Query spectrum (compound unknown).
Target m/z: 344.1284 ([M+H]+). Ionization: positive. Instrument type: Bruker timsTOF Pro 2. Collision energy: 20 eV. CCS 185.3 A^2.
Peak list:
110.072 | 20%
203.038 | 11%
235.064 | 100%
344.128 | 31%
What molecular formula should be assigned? C17H18ClN5O. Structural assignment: COC1CC(c2nnc3n2CCC3)N(c2ccc(C#N)c(Cl)c2)C1.
